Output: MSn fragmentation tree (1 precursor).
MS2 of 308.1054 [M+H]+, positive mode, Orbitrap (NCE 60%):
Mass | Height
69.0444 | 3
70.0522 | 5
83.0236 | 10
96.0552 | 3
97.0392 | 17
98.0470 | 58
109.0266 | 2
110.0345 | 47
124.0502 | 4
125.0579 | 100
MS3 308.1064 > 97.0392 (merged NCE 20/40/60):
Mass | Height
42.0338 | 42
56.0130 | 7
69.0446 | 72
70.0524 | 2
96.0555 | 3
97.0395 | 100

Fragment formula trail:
C14H18N3O3S+ -(C10H13NO2S)-> C4H5N2O+
Formula: C14H17N3O3S
Smiles: COc1ncc(NS(=O)(=O)c2c(C)cc(C)cc2C)cn1
